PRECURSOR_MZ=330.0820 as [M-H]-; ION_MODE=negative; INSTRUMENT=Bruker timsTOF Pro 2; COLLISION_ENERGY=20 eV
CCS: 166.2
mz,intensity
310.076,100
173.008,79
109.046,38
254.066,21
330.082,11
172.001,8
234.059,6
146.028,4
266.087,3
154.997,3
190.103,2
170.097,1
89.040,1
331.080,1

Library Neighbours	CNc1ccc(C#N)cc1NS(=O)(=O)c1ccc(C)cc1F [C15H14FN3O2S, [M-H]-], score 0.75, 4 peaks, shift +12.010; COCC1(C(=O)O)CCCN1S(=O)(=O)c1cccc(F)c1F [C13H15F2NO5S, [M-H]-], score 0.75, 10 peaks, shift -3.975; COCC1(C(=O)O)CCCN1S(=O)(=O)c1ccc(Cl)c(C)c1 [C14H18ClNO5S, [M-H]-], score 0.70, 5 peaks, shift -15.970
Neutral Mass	331.0890
Candidate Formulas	C14H18FNO5S (+0.9 ppm), C16H15FN3O2P (+2.1 ppm), C9H13F4N5O4 (-3.3 ppm), C11H18N5O3PS (+7.5 ppm), C18H18FNS2 (+8.5 ppm); 63 CHNOPSFCl formulas within 10 ppm
Formula	C14H18FNO5S
Neutral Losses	FH (hydrogen fluoride) to 310.076
Smiles	Fc1c(C)cccc1S(=O)(=O)N1CCCC1(COC)C(=O)O
Name	1-(2-fluoro-3-methylbenzenesulfonyl)-2-(methoxymethyl)pyrrolidine-2-carboxylic acid
